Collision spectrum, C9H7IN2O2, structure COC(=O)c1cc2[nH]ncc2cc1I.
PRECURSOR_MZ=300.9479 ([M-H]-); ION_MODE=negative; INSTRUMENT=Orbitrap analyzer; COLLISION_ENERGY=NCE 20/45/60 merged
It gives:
<pre>
91.0293, Intensität 124
115.0293, Intensität 32 (C7H3N2-)
116.0371, Intensität 283 (C7H4N2-)
126.9040, Intensität 974 (I-)
129.0449, Intensität 241 (C8H5N2-)
130.0525, Intensität 38 (C8H6N2-)
132.0320, Intensität 23 (C7H4N2O-)
173.0343, Intensität 739 (C9H5N2O2-)
300.9461, Intensität 999 (C9H6IN2O2-)
</pre>
